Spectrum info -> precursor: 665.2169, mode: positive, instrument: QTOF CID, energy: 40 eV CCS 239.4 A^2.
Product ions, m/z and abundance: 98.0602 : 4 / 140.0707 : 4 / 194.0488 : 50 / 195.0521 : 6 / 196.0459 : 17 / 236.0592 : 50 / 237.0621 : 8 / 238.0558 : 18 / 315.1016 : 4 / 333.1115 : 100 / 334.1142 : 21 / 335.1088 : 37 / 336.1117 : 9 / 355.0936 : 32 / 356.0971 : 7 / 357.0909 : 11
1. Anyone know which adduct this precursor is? [2M+H]+
2. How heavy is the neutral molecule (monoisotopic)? 332.1040
3. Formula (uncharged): C16H17ClN4O2
4. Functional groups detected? amide; lactam; benzene ring; pyrazole; aryl chloride
5. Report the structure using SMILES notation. O=C(CC1CCCC(=O)N1)Nc1ccn(-c2ccccc2Cl)n1
